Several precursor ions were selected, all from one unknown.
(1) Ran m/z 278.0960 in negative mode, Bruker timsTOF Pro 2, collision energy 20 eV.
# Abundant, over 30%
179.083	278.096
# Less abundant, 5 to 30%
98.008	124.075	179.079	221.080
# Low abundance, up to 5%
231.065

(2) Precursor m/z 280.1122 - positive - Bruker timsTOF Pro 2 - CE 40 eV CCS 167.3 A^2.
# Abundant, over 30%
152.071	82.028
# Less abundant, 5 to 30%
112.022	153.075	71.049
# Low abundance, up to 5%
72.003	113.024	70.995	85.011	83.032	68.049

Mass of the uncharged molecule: 279.1033 from 278.0960 as [M-H]-; 279.1049 from 280.1122 as [M+H]+.
{"formula": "C13H17N3O2S", "fragments": "from the [M-H]- precursor, 179.083 C9H11N2O2-, 124.075 C7H10NO-, 98.008 C4H4NS-", "smiles": "c1(CNC(=O)c2c(C)noc2C(C)C)nc(C)cs1"}
